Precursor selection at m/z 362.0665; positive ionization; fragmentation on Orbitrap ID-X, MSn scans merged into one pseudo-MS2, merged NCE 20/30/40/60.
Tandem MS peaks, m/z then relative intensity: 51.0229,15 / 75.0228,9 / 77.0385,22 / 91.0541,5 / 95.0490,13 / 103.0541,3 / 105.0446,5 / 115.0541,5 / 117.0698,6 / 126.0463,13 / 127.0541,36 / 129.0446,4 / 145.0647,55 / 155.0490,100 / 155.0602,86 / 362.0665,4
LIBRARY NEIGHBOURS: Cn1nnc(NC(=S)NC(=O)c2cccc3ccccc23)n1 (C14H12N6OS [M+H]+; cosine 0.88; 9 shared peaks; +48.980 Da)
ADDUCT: [M+H-H2O]+
NEUTRAL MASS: 379.0701
CANDIDATE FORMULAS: C21H17NO2S2 (-0.7 ppm), C9H17F3N5O4PS (+1.8 ppm), C12H17N3O9S (+3.3 ppm), C10H19FNO11P (+4.8 ppm); 75 CHNOPSFCl formulas within 5 ppm
FORMULA: C21H17NO2S2
FRAGMENTS: 155.0490 C11H7O+, 127.0541 C10H7+, 126.0463 C10H6+, 77.0385 C6H5+
SMILES: C(=O)(NCC(O)(c1ccsc1)c1cccs1)c1cccc2ccccc12
